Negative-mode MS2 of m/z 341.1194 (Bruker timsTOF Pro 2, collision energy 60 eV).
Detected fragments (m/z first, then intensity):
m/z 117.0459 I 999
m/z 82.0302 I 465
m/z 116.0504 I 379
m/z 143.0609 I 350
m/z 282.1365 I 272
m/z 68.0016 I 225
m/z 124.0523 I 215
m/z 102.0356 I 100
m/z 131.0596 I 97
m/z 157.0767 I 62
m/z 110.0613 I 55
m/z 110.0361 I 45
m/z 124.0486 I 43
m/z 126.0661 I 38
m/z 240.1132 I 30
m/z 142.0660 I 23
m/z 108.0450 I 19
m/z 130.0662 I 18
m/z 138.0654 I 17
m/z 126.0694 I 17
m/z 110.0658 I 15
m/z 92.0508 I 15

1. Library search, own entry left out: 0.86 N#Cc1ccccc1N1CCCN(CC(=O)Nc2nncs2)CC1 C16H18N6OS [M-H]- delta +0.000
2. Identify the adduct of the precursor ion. [M-H]-
3. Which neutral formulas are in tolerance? C16H18N6OS (+1.2 ppm), C15H29Cl2O2P (-4.5 ppm), C12H24ClFN4O2S (-7.5 ppm); 71 CHNOPSFCl formulas within 10 ppm
4. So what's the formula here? C16H18N6OS
5. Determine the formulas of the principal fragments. 157.0767 C10H9N2-, 143.0609 C9H7N2-, 131.0596 C8H7N2-, 117.0459 C7H5N2-, 116.0504 C8H6N-, 102.0356 C7H4N-, 82.0302 C4H4NO-, 68.0016 C2N2O-
6. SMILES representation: N#Cc1ccc(N2CCCN(CC(=O)Nc3nncs3)CC2)cc1
